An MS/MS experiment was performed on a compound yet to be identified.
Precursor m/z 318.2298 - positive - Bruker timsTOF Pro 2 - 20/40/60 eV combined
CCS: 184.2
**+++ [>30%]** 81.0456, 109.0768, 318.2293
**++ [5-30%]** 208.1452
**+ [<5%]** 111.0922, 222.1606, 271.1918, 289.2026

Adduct [M+H]+ -> M = 318.2298 - 1.0073 = 317.2225 Da
We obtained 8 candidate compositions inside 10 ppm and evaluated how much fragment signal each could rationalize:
C14H28FN5O2 -0.6 ppm, 93%
C15H32N3O2P -2.2 ppm, 92%
C17H27N5O +3.0 ppm, 100%
C14H31N5OS -7.6 ppm, 91%
The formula C17H27N5O best accounts for the observed fragments, at +3.0 ppm and RDBE 7.
Product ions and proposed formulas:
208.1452 C11H18N3O+, loss of C6H10N2
109.0768 C6H9N2+, loss of C11H19N3O
81.0456 C4H5N2+, loss of C13H23N3O
The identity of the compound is CCn1nccc1CN1CC(CO)C(c2cnn(C(C)C)c2)C1, formula C17H27N5O.
